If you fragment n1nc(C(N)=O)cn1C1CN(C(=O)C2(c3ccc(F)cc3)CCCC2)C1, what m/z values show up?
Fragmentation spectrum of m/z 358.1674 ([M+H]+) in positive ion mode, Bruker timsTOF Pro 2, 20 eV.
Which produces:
109.0473 / 2 [C7H6F+], 163.0928 / 100 [C11H12F+], 168.0889 / 13, 302.1669 / 10, 330.1639 / 3, 358.1687 / 5 [C18H21FN5O2+]
